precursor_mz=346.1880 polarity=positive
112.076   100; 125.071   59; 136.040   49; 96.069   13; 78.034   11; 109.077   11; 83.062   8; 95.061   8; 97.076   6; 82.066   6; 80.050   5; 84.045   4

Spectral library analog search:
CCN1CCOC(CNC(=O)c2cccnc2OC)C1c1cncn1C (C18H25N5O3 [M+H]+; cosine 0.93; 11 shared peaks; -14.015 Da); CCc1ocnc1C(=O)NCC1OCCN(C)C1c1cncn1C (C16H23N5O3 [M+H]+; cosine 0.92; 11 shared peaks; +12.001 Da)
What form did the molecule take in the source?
[M+H]+
So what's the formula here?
C17H23N5O3
Main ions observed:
136.040 C7H6NO2+, 125.071 C6H9N2O+, 112.076 C6H10NO+, 109.077 C6H9N2+, 96.069 C5H8N2+, 95.061 C5H7N2+, 83.062 C4H7N2+, 78.034 C5H4N+
Structure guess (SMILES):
COc1ncccc1C(=O)NCC1OCCN(C)C1c1cncn1C
Name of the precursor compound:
2-methoxy-N-{[(2S,3S)-4-methyl-3-(1-methyl-1H-imidazol-5-yl)morpholin-2-yl]methyl}pyridine-3-carboxamide
MS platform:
Bruker timsTOF Pro 2
Energy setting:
60 eV
Collision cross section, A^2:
181.4
